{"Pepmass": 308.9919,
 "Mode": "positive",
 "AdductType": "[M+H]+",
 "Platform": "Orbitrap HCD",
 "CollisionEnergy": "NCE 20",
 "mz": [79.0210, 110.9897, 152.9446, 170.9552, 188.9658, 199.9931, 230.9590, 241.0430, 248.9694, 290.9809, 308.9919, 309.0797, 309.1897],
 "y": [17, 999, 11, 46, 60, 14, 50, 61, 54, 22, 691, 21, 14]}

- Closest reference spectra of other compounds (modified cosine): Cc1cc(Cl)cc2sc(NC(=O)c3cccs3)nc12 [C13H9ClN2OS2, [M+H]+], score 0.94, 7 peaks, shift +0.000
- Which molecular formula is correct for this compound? C13H9ClN2OS2
- Which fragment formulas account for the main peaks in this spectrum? 110.9897 C5H3OS+
- What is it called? N-(5-chloro-6-methyl-1,3-benzothiazol-2-yl)thiophene-2-carboxamide
- Structure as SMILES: Cc1cc2sc(NC(=O)c3cccs3)nc2cc1Cl
